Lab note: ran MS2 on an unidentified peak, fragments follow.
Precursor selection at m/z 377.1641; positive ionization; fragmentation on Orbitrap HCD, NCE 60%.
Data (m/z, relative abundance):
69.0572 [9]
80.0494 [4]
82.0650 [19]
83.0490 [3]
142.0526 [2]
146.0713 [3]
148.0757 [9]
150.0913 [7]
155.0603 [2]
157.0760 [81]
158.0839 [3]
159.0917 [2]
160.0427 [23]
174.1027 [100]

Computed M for [M+H]+: 377.1641 - 1.0073 = 376.1568
Mass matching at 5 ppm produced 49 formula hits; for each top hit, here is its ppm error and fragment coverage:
C18H24N4O3S -0.2 ppm, 100%
C16H18F2N8O -0.9 ppm, 100%
C12H25N8O2PS +2.5 ppm, 99%
C18H22ClFN6 -2.7 ppm, 99%
Fragments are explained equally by C18H24N4O3S and C16H18F2N8O; identified formula C18H24N4O3S (-0.2 ppm, RDBE 9).
Assigned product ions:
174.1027 C10H12N3+, loss of C8H13NO3S
160.0427 C6H10NO2S+, loss of C12H15N3O
146.0713 C8H8N3+, loss of C10H17NO3S
82.0650 C5H8N+, loss of C13H17N3O3S
80.0494 C5H6N+, loss of C13H19N3O3S
69.0572 C4H7N+, loss of C14H18N3O3S
Rough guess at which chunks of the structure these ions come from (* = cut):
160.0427 *C1CCN(S(C)(=O)=O)CC1
82.0650 *C1CCN(*)CC1
80.0494 *C1CCN(*)CC1
Candidate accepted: CS(=O)(=O)N1CCC(Cc2nc(-c3nccc4c3CCCC4)no2)CC1, C18H24N4O3S.
